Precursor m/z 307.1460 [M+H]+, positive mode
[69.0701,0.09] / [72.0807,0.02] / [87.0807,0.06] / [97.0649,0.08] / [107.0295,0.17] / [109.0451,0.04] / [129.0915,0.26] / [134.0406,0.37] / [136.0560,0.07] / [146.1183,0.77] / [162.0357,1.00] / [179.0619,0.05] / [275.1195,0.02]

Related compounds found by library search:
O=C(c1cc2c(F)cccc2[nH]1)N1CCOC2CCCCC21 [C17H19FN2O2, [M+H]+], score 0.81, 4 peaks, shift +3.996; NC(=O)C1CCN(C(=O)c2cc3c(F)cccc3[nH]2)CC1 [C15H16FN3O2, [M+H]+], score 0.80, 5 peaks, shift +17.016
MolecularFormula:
C16H19FN2O3
Assign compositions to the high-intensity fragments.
162.0357 C9H5FNO+; 146.1183 C7H16NO2+; 136.0560 C8H7FN+; 134.0406 C8H5FN+; 129.0915 C7H13O2+; 97.0649 C6H9O+; 87.0807 C5H11O+; 69.0701 C5H9+
2D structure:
O=C(NC(C)(CC)CC(=O)OC)c1c[nH]c2cc(F)ccc12
MS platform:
Bruker timsTOF Pro 2
Energy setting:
20/40/60 eV combined
CCS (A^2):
169.4
